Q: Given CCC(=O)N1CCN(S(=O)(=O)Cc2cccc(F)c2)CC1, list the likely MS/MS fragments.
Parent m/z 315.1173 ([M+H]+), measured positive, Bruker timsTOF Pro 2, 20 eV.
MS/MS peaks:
85.0760 8 C4H9N2+
109.0452 100 C7H6F+
133.0433 8 C4H9N2OS+
141.1024 16 C7H13N2O+
195.1298 24
208.1132 7
251.1555 29
259.0915 52 C11H16FN2O2S+
261.0914 2
315.1173 19 C14H20FN2O3S+
